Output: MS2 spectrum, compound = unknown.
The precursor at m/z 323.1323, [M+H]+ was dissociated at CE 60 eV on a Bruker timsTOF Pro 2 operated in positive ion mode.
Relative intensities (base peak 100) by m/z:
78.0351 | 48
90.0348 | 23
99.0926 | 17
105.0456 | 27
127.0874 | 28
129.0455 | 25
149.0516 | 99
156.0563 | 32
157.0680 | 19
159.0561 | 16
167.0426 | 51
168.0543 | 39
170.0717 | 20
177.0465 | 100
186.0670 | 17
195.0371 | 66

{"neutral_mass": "322.1241", "formula": "C15H16F2N4O2", "smiles": "CC1CN(C)C(=O)CN1C(=O)c1c(C(F)F)nc2ccccn12"}
